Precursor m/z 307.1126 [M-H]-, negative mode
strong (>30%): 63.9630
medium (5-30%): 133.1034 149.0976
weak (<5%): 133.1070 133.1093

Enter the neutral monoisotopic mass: 308.1195. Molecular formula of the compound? C15H20N2O3S. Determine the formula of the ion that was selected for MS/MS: C15H19N2O3S-. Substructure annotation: sulfonamide; benzene ring. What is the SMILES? Cc1cc(C)c(C)c(S(=O)(=O)Nc2c(C)noc2C)c1C. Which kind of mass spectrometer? Bruker timsTOF Pro 2. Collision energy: 60 eV. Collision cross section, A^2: 167.1.
